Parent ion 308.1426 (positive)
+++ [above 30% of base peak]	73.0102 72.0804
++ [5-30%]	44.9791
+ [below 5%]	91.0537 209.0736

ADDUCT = [M+H]+
FORMULA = C15H21N3O2S
PRECURSOR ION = C15H22N3O2S+
FRAGMENTS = 91.0537 C7H7+; 72.0804 C4H10N+; 44.9791 CHS+
NAME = ethyl 4-(5-propyl-2-thioxo-1,3,5-triazinan-1-yl)benzoate
SMILES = N1CN(CCC)CN(c2ccc(C(=O)OCC)cc2)C1=S
INSTRUMENT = Orbitrap ID-X
COLLISION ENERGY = NCE 60
